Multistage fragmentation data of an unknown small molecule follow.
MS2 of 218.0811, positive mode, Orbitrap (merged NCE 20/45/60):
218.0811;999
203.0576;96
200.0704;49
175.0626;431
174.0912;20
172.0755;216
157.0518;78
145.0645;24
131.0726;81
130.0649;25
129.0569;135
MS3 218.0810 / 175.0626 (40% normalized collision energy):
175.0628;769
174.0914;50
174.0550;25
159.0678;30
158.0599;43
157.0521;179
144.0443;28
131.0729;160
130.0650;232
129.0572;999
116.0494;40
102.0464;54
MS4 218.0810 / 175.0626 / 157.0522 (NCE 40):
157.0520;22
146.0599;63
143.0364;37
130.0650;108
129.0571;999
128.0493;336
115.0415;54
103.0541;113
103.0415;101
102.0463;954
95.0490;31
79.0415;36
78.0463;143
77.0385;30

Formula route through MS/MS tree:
C12H12NO3+, minus C2H3O gives C10H9NO2+, minus H2O gives C10H7NO+
Adduct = [M+H]+
Formula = C12H11NO3
Smiles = COc1ccc2cc(C(=O)O)c(C)nc2c1
